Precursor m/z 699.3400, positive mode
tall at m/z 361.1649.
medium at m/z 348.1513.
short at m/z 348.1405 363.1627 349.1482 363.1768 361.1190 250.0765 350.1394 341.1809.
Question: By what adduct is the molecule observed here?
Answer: [2M+Na]+
Question: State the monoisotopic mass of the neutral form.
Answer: 338.1743
Question: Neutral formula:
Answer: C19H22N4O2
Question: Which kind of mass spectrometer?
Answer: Bruker timsTOF Pro 2
Question: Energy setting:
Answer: 20 eV
Question: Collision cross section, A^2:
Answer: 258.5
